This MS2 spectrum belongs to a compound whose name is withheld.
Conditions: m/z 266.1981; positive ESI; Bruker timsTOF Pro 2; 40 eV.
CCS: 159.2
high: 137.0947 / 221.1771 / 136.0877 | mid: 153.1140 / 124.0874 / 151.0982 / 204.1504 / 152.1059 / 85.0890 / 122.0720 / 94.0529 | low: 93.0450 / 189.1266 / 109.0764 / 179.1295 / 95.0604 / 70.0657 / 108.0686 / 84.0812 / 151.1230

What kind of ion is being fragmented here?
[M+H]+
Precursor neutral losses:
CH3NO (formamide (or NH3 + CO)) to 221.1771
From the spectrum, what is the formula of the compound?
C13H23N5O
Any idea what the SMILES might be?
CN(C)c1nccc(CNC(C(N)=O)C(C)(C)C)n1
